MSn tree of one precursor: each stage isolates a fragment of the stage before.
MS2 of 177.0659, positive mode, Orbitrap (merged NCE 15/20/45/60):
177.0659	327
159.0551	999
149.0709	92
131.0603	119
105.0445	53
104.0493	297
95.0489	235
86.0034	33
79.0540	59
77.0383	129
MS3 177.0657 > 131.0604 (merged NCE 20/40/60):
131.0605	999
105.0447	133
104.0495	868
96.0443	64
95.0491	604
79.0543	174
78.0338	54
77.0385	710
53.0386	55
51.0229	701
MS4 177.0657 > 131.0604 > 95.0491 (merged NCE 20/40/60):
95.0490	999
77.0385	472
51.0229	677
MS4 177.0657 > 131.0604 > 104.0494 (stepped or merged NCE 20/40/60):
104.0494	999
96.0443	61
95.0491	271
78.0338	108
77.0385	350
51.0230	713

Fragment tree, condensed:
C9H9N2O2+ -(CH2O2)-> C8H7N2+ -(CHN)-> C7H6N+
Q: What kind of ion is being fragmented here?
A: [M+H]+
Q: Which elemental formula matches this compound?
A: C9H8N2O2
Q: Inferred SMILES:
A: n12ccc(C)cc1c(C(=O)O)nc2
